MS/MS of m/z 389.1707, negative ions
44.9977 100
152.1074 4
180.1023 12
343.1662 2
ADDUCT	[M+HCOO]-
FORMULA	C19H24N2O4
SMILES	CC(NC(=O)C1CC(=O)N(c2ccc3c(c2)OCCO3)C1)C1CCC1
INSTRUMENT	Orbitrap ID-X
COLLISION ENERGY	stepped or merged NCE 15/20/60
